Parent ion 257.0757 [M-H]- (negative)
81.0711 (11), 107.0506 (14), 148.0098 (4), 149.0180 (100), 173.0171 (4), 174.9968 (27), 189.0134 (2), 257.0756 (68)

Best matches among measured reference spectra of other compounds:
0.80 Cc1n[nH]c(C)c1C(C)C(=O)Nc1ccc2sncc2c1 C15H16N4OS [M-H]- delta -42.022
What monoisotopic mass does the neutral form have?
258.0827
Which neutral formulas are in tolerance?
C14H14N2OS (+1.1 ppm), C6H18N4O3S2 (+3.7 ppm), C13H19ClOS (-6.0 ppm); 27 CHNOPSFCl formulas within 10 ppm
Which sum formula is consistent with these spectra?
C14H14N2OS
Interpreted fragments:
174.9968 C8H3N2OS-; 173.0171 C9H5N2S-; 149.0180 C7H5N2S-; 148.0098 C7H4N2S-; 107.0506 C7H7O-; 81.0711 C6H9-
Propose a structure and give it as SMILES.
C#CCCCCC(=O)Nc1ccc2sncc2c1
Instrument:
Bruker timsTOF Pro 2
CE:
20 eV
Collision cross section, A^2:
165.1
